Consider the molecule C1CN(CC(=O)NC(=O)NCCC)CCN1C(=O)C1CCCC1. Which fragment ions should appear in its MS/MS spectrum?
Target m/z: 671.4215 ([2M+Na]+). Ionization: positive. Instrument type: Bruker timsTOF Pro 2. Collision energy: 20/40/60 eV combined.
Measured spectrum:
Intense: 347.205 [C16H28N4NaO3+]
Moderate: 195.149 [C11H19N2O+],260.137 [C12H19N3NaO2+],288.131 [C13H19N3NaO3+]
Faint: 217.130,217.134
